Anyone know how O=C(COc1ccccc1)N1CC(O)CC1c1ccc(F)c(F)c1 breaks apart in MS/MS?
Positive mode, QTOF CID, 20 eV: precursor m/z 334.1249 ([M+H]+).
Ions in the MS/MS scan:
334.1260, 100 | 316.1154, 18 | 288.1197, 12 | 241.0911, 3 | 240.0838, 3 | 220.0974, 4 | 194.0810, 49 | 192.1030, 4 | 182.0784, 9 | 165.0517, 18 | 152.0717, 8 | 127.0359, 7 | 107.0500, 24
CCS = 178.4
